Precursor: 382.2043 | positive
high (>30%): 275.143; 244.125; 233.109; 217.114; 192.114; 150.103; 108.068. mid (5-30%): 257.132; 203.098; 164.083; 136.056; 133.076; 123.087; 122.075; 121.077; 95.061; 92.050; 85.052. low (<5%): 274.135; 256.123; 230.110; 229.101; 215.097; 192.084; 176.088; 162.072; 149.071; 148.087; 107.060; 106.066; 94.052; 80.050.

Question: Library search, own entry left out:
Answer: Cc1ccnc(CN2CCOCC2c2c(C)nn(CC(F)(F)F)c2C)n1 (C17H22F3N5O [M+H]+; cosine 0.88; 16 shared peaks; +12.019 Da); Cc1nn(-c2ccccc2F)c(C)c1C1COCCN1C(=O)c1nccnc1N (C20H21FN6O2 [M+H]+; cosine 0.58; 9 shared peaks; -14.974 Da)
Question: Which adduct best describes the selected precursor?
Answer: [M+H]+
Question: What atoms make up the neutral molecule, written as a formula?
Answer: C21H24FN5O
Question: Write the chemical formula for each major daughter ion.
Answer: 244.125 C14H15FN3+; 233.109 C13H14FN2O+; 150.103 C8H12N3+
Question: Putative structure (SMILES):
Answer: Cc1cc(CN2CCOCC2c2c(C)nn(-c3ccccc3F)c2C)ncn1
Question: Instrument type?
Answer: Bruker timsTOF Pro 2
Question: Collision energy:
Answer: 40 eV
Question: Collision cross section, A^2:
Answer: 189.7
